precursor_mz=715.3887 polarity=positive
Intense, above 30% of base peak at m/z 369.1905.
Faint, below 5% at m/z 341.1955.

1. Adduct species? [2M+Na]+
2. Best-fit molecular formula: C18H26N4O3
3. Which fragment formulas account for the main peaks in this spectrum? 369.1905 C18H26N4NaO3+
4. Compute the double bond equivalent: 8
5. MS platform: Bruker timsTOF Pro 2
6. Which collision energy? 20/40/60 eV combined
7. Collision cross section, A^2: 260.8
